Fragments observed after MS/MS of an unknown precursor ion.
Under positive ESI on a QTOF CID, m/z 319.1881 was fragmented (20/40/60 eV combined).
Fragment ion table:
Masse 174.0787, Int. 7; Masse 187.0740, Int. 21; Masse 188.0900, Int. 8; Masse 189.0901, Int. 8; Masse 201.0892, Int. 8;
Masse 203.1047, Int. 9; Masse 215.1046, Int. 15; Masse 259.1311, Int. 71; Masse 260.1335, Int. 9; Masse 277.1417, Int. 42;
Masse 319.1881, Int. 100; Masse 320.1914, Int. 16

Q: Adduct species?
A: [M+H]+
Q: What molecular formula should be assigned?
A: C15H22N6O2
Q: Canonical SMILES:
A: CC(C)OCC1CN(c2ncnc(-n3cccn3)c2N)CCO1
